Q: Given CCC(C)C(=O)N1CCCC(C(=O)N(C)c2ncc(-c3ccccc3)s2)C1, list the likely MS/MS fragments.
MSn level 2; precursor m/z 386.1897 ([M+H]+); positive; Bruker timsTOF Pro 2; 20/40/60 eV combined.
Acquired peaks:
major [over 30%]: 84.0808 112.0760 191.0644 196.1340 386.1901. moderate [5 to 30%]: 135.0266 168.1389 176.0410 302.1321. minor [up to 5%]: 91.0542 150.0377 193.0617 203.0640.
